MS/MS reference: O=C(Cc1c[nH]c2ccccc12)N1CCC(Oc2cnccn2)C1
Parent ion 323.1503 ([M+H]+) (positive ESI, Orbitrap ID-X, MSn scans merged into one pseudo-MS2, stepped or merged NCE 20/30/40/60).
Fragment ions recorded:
<mzs>51.023 53.039 70.065 77.039 95.049 97.039 103.054 105.045 128.049 130.065 149.071 151.075 158.060 166.097 227.118 323.150</mzs>
<intensities>4 2 73 21 16 4 16 5 2 100 2 3 4 24 23 46</intensities>
